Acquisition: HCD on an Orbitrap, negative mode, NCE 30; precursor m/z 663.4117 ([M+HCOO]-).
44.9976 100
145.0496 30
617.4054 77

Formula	C36H58O8
Fragments	617.4054 C36H57O8-; 44.9976 CHO2-
Smiles	CC1OC(OC2CCC3(C)C(CCC4(C)C3C=CC35OCC6(CCC(C)(C)CC63)C(O)CC45C)C2(C)CO)C(O)C(O)C1O
Main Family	Apiaceae
